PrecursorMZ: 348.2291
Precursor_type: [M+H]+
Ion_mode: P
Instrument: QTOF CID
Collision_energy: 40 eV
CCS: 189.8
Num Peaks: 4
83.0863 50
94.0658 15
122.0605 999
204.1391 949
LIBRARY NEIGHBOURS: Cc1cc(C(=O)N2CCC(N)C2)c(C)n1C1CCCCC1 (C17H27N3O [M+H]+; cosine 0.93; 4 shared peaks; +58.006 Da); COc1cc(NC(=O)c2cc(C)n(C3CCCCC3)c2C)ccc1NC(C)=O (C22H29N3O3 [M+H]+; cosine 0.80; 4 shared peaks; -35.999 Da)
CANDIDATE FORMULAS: C12H29N9OS (+0.7 ppm), C19H29N3O3 (+2.7 ppm), C9H27F2N9O3 (+3.8 ppm), C19H32ClF2N (+7.7 ppm), C24H29NO (-8.9 ppm); 20 CHNOPSFCl formulas within 10 ppm
FORMULA: C19H29N3O3
SMILES: Cc1cc(C(=O)N2CC(OC)CC2C(N)=O)c(C)n1C1CCCCC1
NAME: (2S,4S)-1-(1-cyclohexyl-2,5-dimethyl-1H-pyrrole-3-carbonyl)-4-methoxypyrrolidine-2-carboxamide
